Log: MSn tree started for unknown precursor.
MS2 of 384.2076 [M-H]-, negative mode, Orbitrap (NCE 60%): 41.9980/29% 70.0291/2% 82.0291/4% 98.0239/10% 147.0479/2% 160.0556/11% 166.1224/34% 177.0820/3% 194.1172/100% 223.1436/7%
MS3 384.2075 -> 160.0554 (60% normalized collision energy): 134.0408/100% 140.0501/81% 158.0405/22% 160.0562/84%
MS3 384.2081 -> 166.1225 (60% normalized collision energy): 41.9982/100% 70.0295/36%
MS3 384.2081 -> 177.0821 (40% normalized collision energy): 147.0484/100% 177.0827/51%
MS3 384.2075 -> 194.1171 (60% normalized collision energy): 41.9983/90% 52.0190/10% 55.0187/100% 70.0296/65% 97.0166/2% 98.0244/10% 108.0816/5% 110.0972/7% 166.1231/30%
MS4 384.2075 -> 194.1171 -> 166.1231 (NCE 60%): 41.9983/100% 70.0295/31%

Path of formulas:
C22H27FN3O2- -(C12H11FN2O)-> C10H16NO-
C22H27FN3O2- -(C12H17NO2)-> C10H10FN2-
C22H27FN3O2- -(C11H11FN2)-> C11H16NO2- -(CO)-> C10H16NO-
Neutral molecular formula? C22H28FN3O2. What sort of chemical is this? Indoles and derivatives / Indoles. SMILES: C(CN1CC(C(=O)NC2CCCCCC2)CC1=O)c1c[nH]c2ccc(F)cc12.
